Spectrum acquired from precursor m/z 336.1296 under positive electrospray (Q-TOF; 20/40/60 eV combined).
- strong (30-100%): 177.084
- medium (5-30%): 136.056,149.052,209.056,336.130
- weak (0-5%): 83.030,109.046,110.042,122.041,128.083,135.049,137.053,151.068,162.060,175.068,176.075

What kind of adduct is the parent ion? [M+H]+. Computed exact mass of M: 335.1216. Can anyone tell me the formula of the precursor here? C15H19FN5OS+. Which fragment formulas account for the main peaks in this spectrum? 209.056 C10H10FN2S+, 177.084 C10H10FN2+, 149.052 C8H6FN2+, 128.083 C5H10N3O+, 109.046 C7H6F+. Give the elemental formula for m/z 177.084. C10H10FN2+. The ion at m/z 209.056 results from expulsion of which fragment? C5H9N3O. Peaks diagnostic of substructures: 109.046 = fluorobenzyl. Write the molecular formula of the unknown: C15H18FN5OS. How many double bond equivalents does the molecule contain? 9. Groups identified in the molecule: methoxy, thioether, benzene ring, imidazole, aryl fluoride. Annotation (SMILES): CCn1c(CSc2nncn2CCOC)nc2cc(F)ccc21. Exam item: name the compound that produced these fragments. 1-ethyl-5-fluoro-2-({[4-(2-methoxyethyl)-4H-1,2,4-triazol-3-yl]sulfanyl}methyl)-1H-1,3-benzodiazole.
